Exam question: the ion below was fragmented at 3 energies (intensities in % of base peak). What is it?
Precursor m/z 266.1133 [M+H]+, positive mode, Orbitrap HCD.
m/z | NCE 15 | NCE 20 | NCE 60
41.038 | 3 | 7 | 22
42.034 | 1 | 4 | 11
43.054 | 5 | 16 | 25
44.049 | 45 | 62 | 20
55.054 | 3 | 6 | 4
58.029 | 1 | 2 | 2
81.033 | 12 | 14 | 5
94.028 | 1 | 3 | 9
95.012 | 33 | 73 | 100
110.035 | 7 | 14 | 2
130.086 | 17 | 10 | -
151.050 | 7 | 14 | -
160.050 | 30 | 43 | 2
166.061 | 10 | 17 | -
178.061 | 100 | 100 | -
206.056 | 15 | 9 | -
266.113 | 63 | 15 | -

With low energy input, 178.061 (C8H8N3O2+) is the prominent product ion; with high energy input, 95.012 (C5H3O2+) is.
1. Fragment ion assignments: 206.056 C9H8N3O3+; 178.061 C8H8N3O2+; 166.061 C7H8N3O2+; 160.050 C8H6N3O+; 151.050 C7H7N2O2+; 130.086 C6H12NO2+; 110.035 C4H4N3O+; 95.012 C5H3O2+
2. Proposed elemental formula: C12H15N3O4
3. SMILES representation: CCCOCC(=O)NCc1noc(-c2ccco2)n1
